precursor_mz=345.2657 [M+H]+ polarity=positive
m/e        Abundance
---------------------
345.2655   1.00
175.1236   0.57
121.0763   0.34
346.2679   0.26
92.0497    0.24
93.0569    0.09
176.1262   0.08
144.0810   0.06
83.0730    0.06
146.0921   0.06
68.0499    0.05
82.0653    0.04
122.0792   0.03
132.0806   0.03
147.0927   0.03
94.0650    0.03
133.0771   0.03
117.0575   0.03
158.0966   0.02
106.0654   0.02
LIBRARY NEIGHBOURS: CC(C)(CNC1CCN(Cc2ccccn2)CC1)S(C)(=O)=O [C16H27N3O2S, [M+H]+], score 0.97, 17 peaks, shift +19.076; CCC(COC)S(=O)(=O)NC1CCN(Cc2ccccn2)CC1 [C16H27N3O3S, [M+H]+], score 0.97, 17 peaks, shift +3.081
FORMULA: C20H32N4O
FRAGMENTS: 175.1236 C11H15N2+, 144.0810 C10H10N+, 121.0763 C7H9N2+, 92.0497 C6H6N+, 83.0730 C5H9N+
SMILES: CC(C)(C)C1NC(=O)CCC1NC1CCN(Cc2ccccn2)CC1
NAME: (5R,6S)-6-tert-butyl-5-({1-[(pyridin-2-yl)methyl]piperidin-4-yl}amino)piperidin-2-one
INSTRUMENT: Bruker timsTOF Pro 2
COLLISION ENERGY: 20/40/60 eV combined
CCS: 194.9
